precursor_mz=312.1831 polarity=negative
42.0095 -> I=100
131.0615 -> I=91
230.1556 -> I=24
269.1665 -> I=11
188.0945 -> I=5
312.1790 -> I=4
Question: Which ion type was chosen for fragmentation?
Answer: [M-H]-
Question: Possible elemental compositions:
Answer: C17H23N5O (+0.4 ppm), C17H31NS2 (+1.9 ppm), C9H27N7O3S (+2.5 ppm); 9 CHNOPSFCl formulas within 5 ppm
Question: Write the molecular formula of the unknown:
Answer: C17H23N5O
Question: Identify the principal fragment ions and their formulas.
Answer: 188.0945 C9H10N5-
Question: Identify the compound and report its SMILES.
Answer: Cc1ccc(-n2nnnc2CNC(=O)CCC2CCCC2)cc1
Question: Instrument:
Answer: Orbitrap ID-X
Question: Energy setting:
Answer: 30% (normalized)
